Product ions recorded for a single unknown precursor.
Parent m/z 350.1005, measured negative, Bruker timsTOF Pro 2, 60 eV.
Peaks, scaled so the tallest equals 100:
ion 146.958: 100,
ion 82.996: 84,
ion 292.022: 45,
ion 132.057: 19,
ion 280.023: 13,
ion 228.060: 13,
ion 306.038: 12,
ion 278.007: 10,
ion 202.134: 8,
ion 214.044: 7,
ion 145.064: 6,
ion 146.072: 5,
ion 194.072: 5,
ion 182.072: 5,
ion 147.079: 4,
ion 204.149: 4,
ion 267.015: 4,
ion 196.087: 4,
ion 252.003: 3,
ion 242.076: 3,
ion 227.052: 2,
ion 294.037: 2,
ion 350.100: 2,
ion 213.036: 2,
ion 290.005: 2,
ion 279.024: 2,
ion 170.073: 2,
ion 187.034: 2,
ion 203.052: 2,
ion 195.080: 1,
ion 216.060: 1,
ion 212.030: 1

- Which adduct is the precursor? [M-H]-
- Formula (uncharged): C16H21N3O2S2
- Predicted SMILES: Cc1cc(NS(=O)(=O)c2ccsc2)cnc1N1CCCCC1C
